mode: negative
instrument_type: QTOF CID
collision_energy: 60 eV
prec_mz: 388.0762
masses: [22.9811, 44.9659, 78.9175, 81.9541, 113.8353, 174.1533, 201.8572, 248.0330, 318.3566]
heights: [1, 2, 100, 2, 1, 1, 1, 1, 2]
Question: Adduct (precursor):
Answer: [M+HCOO]-
Question: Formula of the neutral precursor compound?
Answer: C15H22BrNO3
Question: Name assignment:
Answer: N-{2-[(3-bromo-4-methoxyphenyl)methyl]-3-hydroxypropyl}-2-methylpropanamide
Question: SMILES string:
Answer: COc1ccc(CC(CO)CNC(=O)C(C)C)cc1Br
